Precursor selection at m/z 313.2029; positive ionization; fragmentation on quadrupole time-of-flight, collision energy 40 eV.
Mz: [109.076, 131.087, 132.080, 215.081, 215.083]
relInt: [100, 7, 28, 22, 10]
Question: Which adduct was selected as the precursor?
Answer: [M+H]+
Question: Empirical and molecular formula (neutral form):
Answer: C18H24N4O
Question: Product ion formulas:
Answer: 132.080 C9H10N+; 109.076 C6H9N2+
Question: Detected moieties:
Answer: urea, benzene ring, pyrazole
Question: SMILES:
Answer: CC(c1cnn(C)c1)N(C)C(=O)NCc1ccc2c(c1)CCC2
Question: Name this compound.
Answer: 3-[(2,3-dihydro-1H-inden-5-yl)methyl]-1-methyl-1-[1-(1-methyl-1H-pyrazol-4-yl)ethyl]urea
